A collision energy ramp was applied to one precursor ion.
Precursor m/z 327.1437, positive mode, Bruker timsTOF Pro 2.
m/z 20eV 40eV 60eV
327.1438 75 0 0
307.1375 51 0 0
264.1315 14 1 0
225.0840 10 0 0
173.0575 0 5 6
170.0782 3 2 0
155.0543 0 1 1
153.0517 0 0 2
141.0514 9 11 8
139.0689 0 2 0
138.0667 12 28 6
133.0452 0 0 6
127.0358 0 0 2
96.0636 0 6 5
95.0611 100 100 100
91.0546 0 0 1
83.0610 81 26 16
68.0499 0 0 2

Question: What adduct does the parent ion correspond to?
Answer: [M+H]+
Question: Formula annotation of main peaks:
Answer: 307.1375 C15H17F2N4O+; 225.0840 C11H11F2N2O+; 141.0514 C8H7F2+; 138.0667 C6H8N3O+; 83.0610 C4H7N2+
Question: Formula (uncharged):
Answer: C15H17F3N4O
Question: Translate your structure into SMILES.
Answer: Cc1cc(C(F)(F)F)ccc1CNC(=O)NCc1cnn(C)c1
